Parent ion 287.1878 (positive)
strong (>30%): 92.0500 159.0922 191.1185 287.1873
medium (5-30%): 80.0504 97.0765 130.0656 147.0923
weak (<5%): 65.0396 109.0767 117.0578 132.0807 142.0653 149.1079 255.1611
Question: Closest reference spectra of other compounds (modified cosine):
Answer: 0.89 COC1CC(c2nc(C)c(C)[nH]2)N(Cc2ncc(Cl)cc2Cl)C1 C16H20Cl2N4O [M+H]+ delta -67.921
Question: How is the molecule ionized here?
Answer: [M+H]+
Question: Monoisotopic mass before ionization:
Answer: 286.1794
Question: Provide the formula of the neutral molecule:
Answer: C16H22N4O
Question: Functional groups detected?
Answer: methoxy; tertiary amine; pyridine; pyrrolidine; imidazole
Question: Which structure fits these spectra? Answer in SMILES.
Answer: COC1CC(c2nc(C)c(C)[nH]2)N(Cc2ccccn2)C1
Question: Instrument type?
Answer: Bruker timsTOF Pro 2
Question: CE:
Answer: stepped 20/40/60 eV
